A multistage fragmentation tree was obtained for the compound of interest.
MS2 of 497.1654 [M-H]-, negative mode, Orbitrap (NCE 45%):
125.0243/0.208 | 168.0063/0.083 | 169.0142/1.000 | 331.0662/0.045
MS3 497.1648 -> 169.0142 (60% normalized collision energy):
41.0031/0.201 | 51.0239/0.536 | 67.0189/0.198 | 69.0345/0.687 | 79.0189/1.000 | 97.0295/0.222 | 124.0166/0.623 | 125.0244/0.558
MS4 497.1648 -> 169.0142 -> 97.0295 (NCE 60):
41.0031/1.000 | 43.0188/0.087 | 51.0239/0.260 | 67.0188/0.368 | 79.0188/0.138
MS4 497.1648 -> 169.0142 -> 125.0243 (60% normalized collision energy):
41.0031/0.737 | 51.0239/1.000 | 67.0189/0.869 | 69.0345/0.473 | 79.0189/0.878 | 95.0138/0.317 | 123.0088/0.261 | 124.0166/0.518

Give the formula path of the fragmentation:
C23H29O12- -(C16H24O7)-> C7H5O5- -(C2O3)-> C5H5O2-
C23H29O12- -(C16H24O7)-> C7H5O5- -(CO2)-> C6H5O3-
Top-ranked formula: C23H30O12. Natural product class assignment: Shikimates and Phenylpropanoids / Phenolic acids (C6-C1). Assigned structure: CC(C)(O)C1CC=C(C(=O)OCC2OC(Oc3cc(C(=O)O)cc(O)c3O)C(O)C(O)C2O)CC1. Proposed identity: cypellocarpin A. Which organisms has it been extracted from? Eucalyptus globulus, Eucalyptus cypellocarpa, Eucalyptus camaldulensis.
